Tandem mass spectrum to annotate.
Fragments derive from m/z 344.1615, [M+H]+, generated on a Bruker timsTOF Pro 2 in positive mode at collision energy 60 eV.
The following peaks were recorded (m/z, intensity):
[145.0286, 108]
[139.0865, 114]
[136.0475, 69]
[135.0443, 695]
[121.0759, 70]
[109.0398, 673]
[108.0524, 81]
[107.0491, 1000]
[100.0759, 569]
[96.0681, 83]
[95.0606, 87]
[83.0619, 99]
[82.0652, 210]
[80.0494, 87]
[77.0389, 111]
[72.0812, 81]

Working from [M+H]+: M = 344.1615 - 1.0073 = 343.1542 Da.
Within 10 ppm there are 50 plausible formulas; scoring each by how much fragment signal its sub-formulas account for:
C11H21N9O2S +1.0 ppm, 98%
C18H21N3O4 +3.0 ppm, 100%
C12H22N7O3P +6.0 ppm, 100%
C11H18FN9O3 +7.5 ppm, 100%
Parsimony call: C18H21N3O4 (+3.0 ppm, RDBE 10) beats C12H22N7O3P, which covers the fragments equally but needs more heteroatom kinds.
Fragment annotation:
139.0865 C7H11N2O+, loss of C11H11NO3
135.0443 C8H7O2+, loss of C10H15N3O2
109.0398 C5H5N2O+, loss of C13H17NO3
107.0491 C7H7O+, loss of C11H15N3O3
100.0759 C5H10NO+, loss of C13H12N2O3; methylene-morpholinium
82.0652 C5H8N+, loss of C13H14N2O4
77.0389 C6H5+, loss of C12H17N3O4; phenyl
Fragmentation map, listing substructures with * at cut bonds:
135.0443 *Cc1ccc(C(=O)O)cc1
107.0491 *C(=O)c1ccc(*)cc1
100.0759 *N1CCOC(*)(C)C1
77.0389 *c1ccc(*)cc1
Output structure Cn1cc(C2(C)CN(C(=O)Cc3ccc(C(=O)O)cc3)CCO2)cn1, formula C18H21N3O4.
